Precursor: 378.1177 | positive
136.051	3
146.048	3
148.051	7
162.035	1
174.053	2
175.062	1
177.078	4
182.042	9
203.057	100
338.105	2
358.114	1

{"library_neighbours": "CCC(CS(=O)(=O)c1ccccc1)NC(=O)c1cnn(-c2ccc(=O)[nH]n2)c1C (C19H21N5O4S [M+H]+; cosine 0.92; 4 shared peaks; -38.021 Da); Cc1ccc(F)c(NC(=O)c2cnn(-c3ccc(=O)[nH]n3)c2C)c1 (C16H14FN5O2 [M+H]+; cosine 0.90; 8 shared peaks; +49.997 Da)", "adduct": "[M+H]+", "candidate_formulas": "C17H14F3N5O2 (+1.2 ppm), C18H19NO8 (-1.7 ppm), C11H25ClN3O7P (-3.8 ppm); 115 CHNOPSFCl formulas within 10 ppm", "formula": "C17H14F3N5O2", "smiles": "Cc1ccc(NC(=O)c2cnn(-c3ccc(=O)[nH]n3)c2C)cc1C(F)(F)F", "instrument": "Bruker timsTOF Pro 2", "collision_energy": "40 eV", "ccs": "190.8"}
